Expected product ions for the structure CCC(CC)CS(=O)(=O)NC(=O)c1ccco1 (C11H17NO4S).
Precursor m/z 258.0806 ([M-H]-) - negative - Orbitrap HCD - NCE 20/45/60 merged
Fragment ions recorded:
(258.0797,100) = C11H16NO4S-
(41.9982,9) = CNO-
(172.9782,4) = C5H3NO4S-
(63.9621,3) = O2S-
(110.0243,3) = C5H4NO2-
